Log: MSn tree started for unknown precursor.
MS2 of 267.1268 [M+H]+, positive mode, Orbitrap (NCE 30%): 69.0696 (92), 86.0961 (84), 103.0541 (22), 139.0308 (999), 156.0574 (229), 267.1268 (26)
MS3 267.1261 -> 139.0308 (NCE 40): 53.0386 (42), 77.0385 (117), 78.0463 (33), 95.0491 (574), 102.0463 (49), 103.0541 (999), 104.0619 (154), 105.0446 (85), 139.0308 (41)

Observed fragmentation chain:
C14H20ClN2O+ -(C6H12N2O)-> C8H8Cl+
Which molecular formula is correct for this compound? C14H19ClN2O
Annotation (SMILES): O=C(NCCc1cccc(Cl)c1)NCC1CCC1
